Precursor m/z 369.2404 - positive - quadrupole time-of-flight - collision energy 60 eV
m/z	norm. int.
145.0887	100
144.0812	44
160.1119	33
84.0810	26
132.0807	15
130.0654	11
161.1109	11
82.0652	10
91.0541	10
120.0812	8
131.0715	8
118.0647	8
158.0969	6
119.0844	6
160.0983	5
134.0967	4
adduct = [M+H]+
precursor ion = C20H29N6O+
fragments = 160.1119 C11H14N+, 145.0887 C10H11N+, 144.0812 C10H10N+, 132.0807 C9H10N+, 84.0810 C5H10N+
formula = C20H28N6O
rdbe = 10
smiles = C1CNCCC1n1nnc(C(=O)N2Cc3ccccc3N(C)CC2C)c1C
